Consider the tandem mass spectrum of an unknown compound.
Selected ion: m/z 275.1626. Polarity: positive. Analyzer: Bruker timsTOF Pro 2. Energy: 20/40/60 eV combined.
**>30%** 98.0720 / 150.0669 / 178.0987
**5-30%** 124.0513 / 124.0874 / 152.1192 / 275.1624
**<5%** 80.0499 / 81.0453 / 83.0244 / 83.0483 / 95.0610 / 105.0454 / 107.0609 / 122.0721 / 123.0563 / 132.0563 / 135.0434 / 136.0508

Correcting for [M+H]+, the parent compound comes out at 275.1626 - 1.0073 = 274.1553 Da.
15 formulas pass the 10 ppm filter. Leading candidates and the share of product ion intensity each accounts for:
C10H19FN6O2 -0.1 ppm, 99%
C13H18N6O +4.1 ppm, 100%
C17H22O3 -5.7 ppm, 95%
Assigned: C13H18N6O; ppm error +4.1; rings + double bonds 8.
Identify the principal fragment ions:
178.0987 C9H12N3O+, loss of C4H7N3
152.1192 C8H14N3+, loss of C5H5N3O
150.0669 C7H8N3O+, loss of C6H11N3
124.0874 C6H10N3+, loss of C7H9N3O
124.0513 C5H6N3O+, loss of C8H13N3
98.0720 C4H8N3+, loss of C9H11N3O
81.0453 C4H5N2+, loss of C9H14N4O
Pieces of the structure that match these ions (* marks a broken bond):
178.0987 *C(=O)Nc1cc(C2CCC2)nn1C
152.1192 *Nc1cc(C2CCC2)nn1C
124.0513 *C(=O)Nc1ccn(C)n1
98.0720 *Nc1ccn(C)n1
We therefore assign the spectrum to c1(C2CCC2)cc(NC(=O)Nc2ccn(C)n2)n(C)n1, a compound of formula C13H18N6O.
